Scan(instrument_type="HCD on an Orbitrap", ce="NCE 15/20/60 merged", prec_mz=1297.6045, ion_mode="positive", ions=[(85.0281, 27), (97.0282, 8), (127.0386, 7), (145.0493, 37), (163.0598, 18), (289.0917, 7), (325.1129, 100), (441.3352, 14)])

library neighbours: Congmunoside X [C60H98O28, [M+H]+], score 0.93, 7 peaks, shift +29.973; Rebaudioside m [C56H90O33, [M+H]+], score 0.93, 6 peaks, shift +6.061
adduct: [M+H]+
formula: C60H96O30
class: Terpene glycosides
groups: ester; alcohol; glycoside
smiles: CC1(C)CCC2(C(=O)OC3OC(COC4OC(CO)C(O)C(O)C4OC4OC(CO)C(O)C(O)C4O)C(O)C(OC4OC(CO)C(O)C(O)C4O)C3O)CCC3(C)C(=CCC4C5(C)CCC(O)C(C)(C(=O)OC6OC(CO)C(O)C(O)C6O)C5CCC43C)C2C1
main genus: Gypsophila
